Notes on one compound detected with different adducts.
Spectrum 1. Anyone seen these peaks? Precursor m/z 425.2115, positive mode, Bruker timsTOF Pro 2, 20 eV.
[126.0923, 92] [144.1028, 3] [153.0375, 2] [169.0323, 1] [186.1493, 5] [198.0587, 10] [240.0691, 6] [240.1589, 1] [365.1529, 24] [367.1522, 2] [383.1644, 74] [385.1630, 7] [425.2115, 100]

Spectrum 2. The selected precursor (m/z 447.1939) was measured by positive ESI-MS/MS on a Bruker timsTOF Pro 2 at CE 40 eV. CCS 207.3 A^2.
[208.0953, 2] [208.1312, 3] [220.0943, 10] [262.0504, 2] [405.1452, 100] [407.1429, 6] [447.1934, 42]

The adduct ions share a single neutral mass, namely 424.2042 from 425.2115 as [M+H]+; 424.2047 from 447.1939 as [M+Na]+.
Deduce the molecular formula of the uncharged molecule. C21H32N2O5S. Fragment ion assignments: from the [M+Na]+ precursor, 405.1452 C18H26N2NaO5S+, 220.0943 C10H15NNaO3+, 208.1312 C10H19NNaO2+. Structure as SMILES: Cc1ccc(C)c(S(=O)(=O)NCCC(=O)N2CCCC(CC(=O)OC(C)C)C2)c1.
